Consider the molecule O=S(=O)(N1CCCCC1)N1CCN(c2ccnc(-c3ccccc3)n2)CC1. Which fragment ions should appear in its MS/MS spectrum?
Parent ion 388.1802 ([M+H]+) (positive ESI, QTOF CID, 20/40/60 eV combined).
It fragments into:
156.069[21][C10H8N2+] 172.088[4][C10H10N3+] 184.088[10][C11H10N3+] 185.096[25] 198.103[16][C12H12N3+]
212.119[11][C13H14N3+] 239.130[10][C14H15N4+] 388.181[100][C19H26N5O2S+]
